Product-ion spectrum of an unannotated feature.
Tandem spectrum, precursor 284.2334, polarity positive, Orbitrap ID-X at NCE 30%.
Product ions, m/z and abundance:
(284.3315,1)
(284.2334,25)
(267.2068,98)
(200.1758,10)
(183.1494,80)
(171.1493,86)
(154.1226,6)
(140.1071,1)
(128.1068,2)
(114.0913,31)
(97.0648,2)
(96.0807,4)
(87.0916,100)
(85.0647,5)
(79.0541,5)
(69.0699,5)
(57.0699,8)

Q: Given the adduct [M+H]+, what is the neutral mass? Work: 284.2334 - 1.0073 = 283.2261 Da.
No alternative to C15H29N3O2 lies within 5 ppm; its error is +0.5 ppm and RDBE is 3.
My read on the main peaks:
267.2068 C15H27N2O2+, loss of ammonia (H3N)
183.1494 C10H19N2O+, loss of C5H11NO
171.1493 C9H19N2O+, loss of C6H11NO
114.0913 C6H12NO+, loss of C9H18N2O
87.0916 C4H11N2+, loss of C11H19NO2
Suggested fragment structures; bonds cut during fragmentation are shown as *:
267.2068 *CCCCCC(=O)N1CCN(C(=O)CC(C)C)CC1
171.1493 *N1CCN(C(=O)CC(C)C)CC1
114.0913 *C(=O)CCCCCN
87.0916 *N1CCN(*)CC1
Output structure CC(C)CC(=O)N1CCN(C(=O)CCCCCN)CC1, formula C15H29N3O2.
